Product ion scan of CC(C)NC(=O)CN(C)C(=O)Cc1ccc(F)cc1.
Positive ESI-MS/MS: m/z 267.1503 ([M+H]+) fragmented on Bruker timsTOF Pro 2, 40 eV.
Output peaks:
Major at m/z 109.0457 [C7H6F+].
Moderate at m/z 83.0310 131.1209.
Minor at m/z 208.0768 [C11H11FNO2+].
Ion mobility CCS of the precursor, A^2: 232.5
